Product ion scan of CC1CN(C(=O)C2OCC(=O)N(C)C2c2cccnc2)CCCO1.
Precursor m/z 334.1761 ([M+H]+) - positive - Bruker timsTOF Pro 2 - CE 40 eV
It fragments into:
- productMz=161.0721, int=100, assignment=C9H9N2O+
- productMz=133.0770, int=78, assignment=C8H9N2+
- productMz=121.0768, int=76, assignment=C7H9N2+
- productMz=191.0827, int=40, assignment=C10H11N2O2+
- productMz=92.0503, int=39, assignment=C6H6N+
- productMz=135.0928, int=26, assignment=C8H11N2+
- productMz=119.0617, int=12, assignment=C7H7N2+
- productMz=84.0454, int=12, assignment=C4H6NO+
- productMz=140.0353, int=12, assignment=C6H6NO3+
- productMz=120.0458, int=11, assignment=C7H6NO+
- productMz=219.0774, int=10, assignment=C11H11N2O3+
- productMz=148.0406, int=10, assignment=C8H6NO2+
- productMz=116.1079, int=9, assignment=C6H14NO+
- productMz=186.1136, int=8, assignment=C9H16NO3+
- productMz=163.0880, int=8, assignment=C9H11N2O+
- productMz=114.0921, int=7, assignment=C6H12NO+
- productMz=104.0505, int=6, assignment=C7H6N+
- productMz=172.0965, int=6, assignment=C8H14NO3+
- productMz=142.0871, int=5, assignment=C7H12NO2+
- productMz=258.1617, int=5, assignment=C15H20N3O+
CCS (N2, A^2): 181.9
